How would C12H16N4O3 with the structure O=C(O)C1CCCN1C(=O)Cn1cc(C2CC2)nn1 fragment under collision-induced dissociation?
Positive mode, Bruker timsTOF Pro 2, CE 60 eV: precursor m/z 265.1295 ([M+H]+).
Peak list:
68.0499 (rel. 9) [C4H6N+]  70.0658 (rel. 100) [C4H8N+]  80.0501 (rel. 5) [C5H6N+]  82.0660 (rel. 5) [C5H8N+]  83.0734 (rel. 10) [C5H9N+]  98.0604 (rel. 52) [C5H8NO+]  100.0763 (rel. 69) [C5H10NO+]  128.0712 (rel. 5) [C6H10NO2+]
